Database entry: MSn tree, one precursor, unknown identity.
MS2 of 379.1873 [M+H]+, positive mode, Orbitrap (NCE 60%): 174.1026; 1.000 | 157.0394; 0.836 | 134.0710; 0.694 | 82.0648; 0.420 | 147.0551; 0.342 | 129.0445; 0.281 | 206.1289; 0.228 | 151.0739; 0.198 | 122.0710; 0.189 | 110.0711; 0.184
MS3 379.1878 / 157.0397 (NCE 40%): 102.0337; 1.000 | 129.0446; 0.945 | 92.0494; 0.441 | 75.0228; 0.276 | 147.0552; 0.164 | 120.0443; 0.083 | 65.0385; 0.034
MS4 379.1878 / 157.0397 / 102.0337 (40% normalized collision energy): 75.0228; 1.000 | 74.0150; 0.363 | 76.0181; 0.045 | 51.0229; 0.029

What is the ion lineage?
C20H23N6O2+, minus C11H18N4O gives C9H5N2O+, minus C2HNO gives C7H4N+
FORMULA	C20H22N6O2
NAME	N-{[(2S,4S)-4-methoxy-1-(6-methylpyrimidin-4-yl)pyrrolidin-2-yl]methyl}-1,7-naphthyridine-3-carboxamide
SMILES	COC1CC(CNC(=O)c2cnc3cnccc3c2)N(c2cc(C)ncn2)C1
